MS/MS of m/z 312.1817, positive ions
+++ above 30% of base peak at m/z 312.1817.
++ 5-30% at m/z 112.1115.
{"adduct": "[M+H]+", "formula": "C17H21N5O", "precursor_ion": "C17H22N5O+", "fragments": "112.1115 C7H14N+", "name": "3-(5-METHYL-1,2,4-OXADIAZOL-3-YL)-1-[2-(PIPERIDIN-1-YL)ETHYL]-1H-INDAZOLE", "smiles": "Cc1nc(-c2nn(CCN3CCCCC3)c3ccccc23)no1", "instrument": "Orbitrap ID-X", "collision_energy": "NCE 20%"}
